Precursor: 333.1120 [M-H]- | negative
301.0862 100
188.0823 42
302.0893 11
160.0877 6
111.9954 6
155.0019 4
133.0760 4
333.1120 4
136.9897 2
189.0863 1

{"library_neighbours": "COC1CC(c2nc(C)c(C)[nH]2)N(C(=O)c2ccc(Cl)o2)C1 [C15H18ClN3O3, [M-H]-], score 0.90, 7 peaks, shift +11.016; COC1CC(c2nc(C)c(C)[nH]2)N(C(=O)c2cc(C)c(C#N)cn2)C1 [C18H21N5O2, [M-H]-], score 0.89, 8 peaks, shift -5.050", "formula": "C16H19ClN4O2", "fragments": "301.0862 C15H14ClN4O-, 188.0823 C10H10N3O-, 160.0877 C9H10N3-, 155.0019 C6H4ClN2O-, 133.0760 C8H9N2-, 111.9954 C5H3ClN-", "neutral_losses": "CH4O (methanol) to 301.0862", "smiles": "COC1CC(c2nc(C)c(C)[nH]2)N(C(=O)c2ccncc2Cl)C1", "instrument": "Bruker timsTOF Pro 2", "collision_energy": "20 eV", "ccs": "175.4"}
